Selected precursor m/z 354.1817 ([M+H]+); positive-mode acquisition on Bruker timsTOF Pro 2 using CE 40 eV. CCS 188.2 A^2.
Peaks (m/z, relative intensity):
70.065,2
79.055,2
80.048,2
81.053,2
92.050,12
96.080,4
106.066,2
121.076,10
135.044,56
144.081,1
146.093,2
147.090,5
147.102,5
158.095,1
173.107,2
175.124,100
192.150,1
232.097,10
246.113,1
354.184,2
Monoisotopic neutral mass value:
353.1739
Composition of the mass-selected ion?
C20H24N3O3+
Which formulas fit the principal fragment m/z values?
232.097 C13H14NO3+; 175.124 C11H15N2+; 147.090 C9H11N2+; 135.044 C8H7O2+; 121.076 C7H9N2+; 96.080 C6H10N+; 92.050 C6H6N+
Ion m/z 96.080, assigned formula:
C6H10N+
The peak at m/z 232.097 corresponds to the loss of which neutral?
C7H10N2
Diagnostic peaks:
135.044 = methylenedioxybenzyl or methoxybenzoyl
Assigned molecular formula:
C20H23N3O3
How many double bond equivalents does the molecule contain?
11
Which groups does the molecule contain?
amide, tertiary amine, benzene ring, pyridine, piperidine
Connectivity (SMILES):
O=C(Cc1ccc2c(c1)OCO2)NC1CCN(Cc2ccncc2)CC1
Compound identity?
2-(1,3-dioxaindan-5-yl)-N-{1-[(pyridin-4-yl)methyl]piperidin-4-yl}acetamide
